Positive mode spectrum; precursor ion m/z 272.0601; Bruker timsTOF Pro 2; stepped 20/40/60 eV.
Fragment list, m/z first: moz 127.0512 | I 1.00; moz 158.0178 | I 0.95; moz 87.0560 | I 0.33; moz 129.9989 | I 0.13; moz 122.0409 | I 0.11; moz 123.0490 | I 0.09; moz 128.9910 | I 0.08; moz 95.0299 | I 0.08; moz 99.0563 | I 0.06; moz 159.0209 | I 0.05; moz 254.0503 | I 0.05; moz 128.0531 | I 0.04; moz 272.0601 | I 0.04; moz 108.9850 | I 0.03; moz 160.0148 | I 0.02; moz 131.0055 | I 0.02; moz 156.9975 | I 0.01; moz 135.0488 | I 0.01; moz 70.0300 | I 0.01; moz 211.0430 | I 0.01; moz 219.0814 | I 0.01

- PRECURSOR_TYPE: [M+H]+
- Molecular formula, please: C11H11ClFN3O2
- What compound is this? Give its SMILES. C1(=O)NCCN1C(=O)CNc1ccc(F)c(Cl)c1
